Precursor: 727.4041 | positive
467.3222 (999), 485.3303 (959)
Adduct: [M+H-2H2O]+
Formula: C41H62O13
Precursor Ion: C41H59O11+
Class: Lipids and lipid-like molecules / Steroids and steroid derivatives
Name: Picfeltarraenin IA
Smiles: CC(C)C1=CC(=O)C(C)(C2C(O)CC3(C)C4CC=C5C(CCC(OC6OCC(O)C(O)C6OC6OC(C)C(O)C(O)C6O)C5(C)C)C4(C)C(=O)CC23C)O1
Instrument: Orbitrap ID-X
Collision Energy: NCE 15/20/60 merged
